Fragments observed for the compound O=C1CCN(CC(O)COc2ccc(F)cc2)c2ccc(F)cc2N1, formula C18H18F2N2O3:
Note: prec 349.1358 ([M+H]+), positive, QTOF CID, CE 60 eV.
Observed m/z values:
[(83.0304,9%),(95.0301,24%),(97.0455,9%),(103.0549,9%),(110.0409,24%),(111.0484,9%),(112.0565,22%),(124.0566,15%),(125.0536,19%),(137.0515,100%),(139.0676,11%),(140.0750,9%),(148.0566,13%),(149.0520,28%),(150.0590,15%),(151.0669,62%),(153.0832,15%),(163.0666,9%),(164.0749,8%),(177.0828,32%)]
